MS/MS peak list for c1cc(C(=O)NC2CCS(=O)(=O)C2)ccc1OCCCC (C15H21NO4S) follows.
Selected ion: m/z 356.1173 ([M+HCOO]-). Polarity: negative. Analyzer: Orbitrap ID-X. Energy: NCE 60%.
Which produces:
Peak m/z: 218.118 192.102 106.042 78.985 64.970 63.962 44.998 41.998
INTENSITY: 4 4 2 51 3 100 29 9
annotation: [C13H16NO2-] [C11H14NO2-] [C7H6O-] [CH3O2S-] [HO2S-] [O2S-] - [CNO-]
